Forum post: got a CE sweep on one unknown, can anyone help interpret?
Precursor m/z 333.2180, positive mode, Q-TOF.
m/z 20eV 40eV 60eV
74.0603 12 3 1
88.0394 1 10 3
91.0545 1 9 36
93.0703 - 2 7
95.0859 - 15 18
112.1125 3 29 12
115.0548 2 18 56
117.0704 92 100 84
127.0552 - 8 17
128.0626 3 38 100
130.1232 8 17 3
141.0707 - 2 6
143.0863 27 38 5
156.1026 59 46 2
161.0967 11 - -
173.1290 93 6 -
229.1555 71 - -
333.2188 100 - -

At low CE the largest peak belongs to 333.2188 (C19H29N2O3+); by high CE, 128.0626 (C10H8+) is largest.
- Ion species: [M+H]+
- Label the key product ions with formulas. 229.1555 C11H21N2O3+, 173.1290 C8H17N2O2+, 161.0967 C11H13O+, 156.1026 C8H14NO2+, 143.0863 C11H11+, 130.1232 C7H16NO+, 128.0626 C10H8+, 127.0552 C10H7+
- What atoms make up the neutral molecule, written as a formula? C19H28N2O3
- Proposed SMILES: CC1CC(CO)CN(C(=O)NC2CCOC(c3ccccc3)C2)C1
- Compound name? 3-(hydroxymethyl)-5-methyl-N-(2-phenyloxan-4-yl)piperidine-1-carboxamide
